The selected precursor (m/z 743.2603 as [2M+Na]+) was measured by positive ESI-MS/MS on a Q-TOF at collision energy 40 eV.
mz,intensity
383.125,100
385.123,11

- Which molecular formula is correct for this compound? C18H21ClN4O2
- What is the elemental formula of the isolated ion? C36H42Cl2N8NaO4+
- Sum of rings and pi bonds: 10
